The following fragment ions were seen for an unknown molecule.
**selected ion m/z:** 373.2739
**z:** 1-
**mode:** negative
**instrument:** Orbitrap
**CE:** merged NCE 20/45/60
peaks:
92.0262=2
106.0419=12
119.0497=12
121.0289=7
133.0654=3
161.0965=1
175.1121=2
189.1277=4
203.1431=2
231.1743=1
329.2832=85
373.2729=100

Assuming [M-H]-, subtracting the adduct gives 373.2739 + 1.0073 = 374.2812 Da for the neutral.
Formula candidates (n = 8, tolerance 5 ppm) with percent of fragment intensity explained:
C18H39N4O2P +0.3 ppm, 75%
C24H38O3 -2.5 ppm, 100%
C22H37F3O +4.1 ppm, 11%
C20H34N6O +4.7 ppm, 30%
Formula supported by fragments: C24H38O3, -2.5 ppm, RDBE 6.
Taking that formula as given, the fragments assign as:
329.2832 C23H37O-, loss of carbon dioxide (CO2)
189.1277 C13H17O-, loss of C11H20O2
121.0289 C7H5O2-, loss of C17H32O
119.0497 C8H7O-, loss of C16H30O2
106.0419 C7H6O-, loss of C17H31O2
Which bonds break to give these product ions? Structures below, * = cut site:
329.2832 *c1c(O)cccc1CCCCCCCCCC=CCCCCCC
189.1277 *CCCCCCCc1cccc(O)c1*
119.0497 *CCc1cccc(O)c1*
106.0419 *Cc1cccc(O)c1*
Natural-product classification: Polyketides; Aromatic polyketides
Thus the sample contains Ginkgolic acid C17:1 (C24H38O3), drawn as CCCCCCC=CCCCCCCCCCc1cccc(O)c1C(=O)O.
